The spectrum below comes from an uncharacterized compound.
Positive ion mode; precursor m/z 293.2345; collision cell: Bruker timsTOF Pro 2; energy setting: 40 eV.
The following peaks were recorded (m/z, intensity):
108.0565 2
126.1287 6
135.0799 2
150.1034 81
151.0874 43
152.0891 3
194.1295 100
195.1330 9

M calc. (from [M+H]+): 293.2345 - 1.0073 = 292.2272 Da
Entry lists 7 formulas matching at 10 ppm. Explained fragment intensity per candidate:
C14H33N2O2P -2.5 ppm, 76%
C16H28N4O +3.1 ppm, 95%
C15H33ClN2O -3.1 ppm, 74%
C9H25FN10 +8.4 ppm, 61%
Formula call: C16H28N4O | +3.1 ppm | RDBE 5
Assigned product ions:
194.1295 C10H16N3O+, loss of C6H13N
151.0874 C8H11N2O+, loss of C8H18N2
150.1034 C8H12N3+, loss of C8H17NO
126.1287 C8H16N+, loss of C8H13N3O
Taken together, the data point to CC(C)c1cc(C(=O)NCCN2CCCCC2C)nn1C (C16H28N4O).
